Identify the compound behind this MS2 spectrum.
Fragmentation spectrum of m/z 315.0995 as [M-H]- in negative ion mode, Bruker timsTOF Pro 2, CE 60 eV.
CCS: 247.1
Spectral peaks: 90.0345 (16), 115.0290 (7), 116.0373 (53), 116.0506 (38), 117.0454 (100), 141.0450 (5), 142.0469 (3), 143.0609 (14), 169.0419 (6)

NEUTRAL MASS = 316.1073
PRECURSOR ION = C17H11N6O-
FORMULA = C17H12N6O
RDBE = 15
GROUPS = amide, benzene ring, pyridine
SMILES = O=C(Nc1cnc2ccccc2c1)c1cccc(-n2cnnn2)c1
